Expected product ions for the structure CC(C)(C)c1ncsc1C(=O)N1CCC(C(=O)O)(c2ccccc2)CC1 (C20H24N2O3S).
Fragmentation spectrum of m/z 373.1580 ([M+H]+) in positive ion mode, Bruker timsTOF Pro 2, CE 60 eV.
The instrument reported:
m/z 79.055=0.14  91.055=0.44  99.014=0.15  103.055=0.13  105.071=0.21  112.022=0.38  115.055=0.40  117.070=0.50  126.038=0.37  127.050=0.34  128.063=1.00  131.086=0.28  140.054=0.26  142.069=0.31  143.086=0.62  158.097=0.51  160.112=0.19  186.092=0.13  197.075=0.27
